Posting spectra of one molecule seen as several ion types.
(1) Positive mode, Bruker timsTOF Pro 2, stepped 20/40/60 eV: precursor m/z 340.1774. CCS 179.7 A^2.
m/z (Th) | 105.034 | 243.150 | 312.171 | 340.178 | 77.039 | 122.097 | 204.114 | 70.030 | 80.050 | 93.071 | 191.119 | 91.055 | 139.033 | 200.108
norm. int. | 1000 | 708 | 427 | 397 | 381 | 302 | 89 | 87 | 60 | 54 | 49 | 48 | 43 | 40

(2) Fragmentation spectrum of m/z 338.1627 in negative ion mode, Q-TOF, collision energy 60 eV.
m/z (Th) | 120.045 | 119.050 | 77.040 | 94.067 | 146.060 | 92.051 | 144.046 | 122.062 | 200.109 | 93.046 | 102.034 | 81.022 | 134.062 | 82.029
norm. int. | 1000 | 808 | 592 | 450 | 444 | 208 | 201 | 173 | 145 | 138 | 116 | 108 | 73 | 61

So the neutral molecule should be 339.1701 from 340.1774 as [M+H]+; 339.1700 from 338.1627 as [M-H]-.
formula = C18H21N5O2
fragments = from the [M-H]- precursor, 146.060 C9H8NO-; 120.045 C7H6NO-; 119.050 C8H7O-; 94.067 C6H8N-; 77.040 C6H5-
smiles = c1cccc(C(=O)N2CCC3(CCN(C(=O)c4c[nH]nn4)CC3)C2)c1
name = 2-benzoyl-8-(1H-1,2,3-triazole-4-carbonyl)-2,8-diazaspiro[4.5]decane
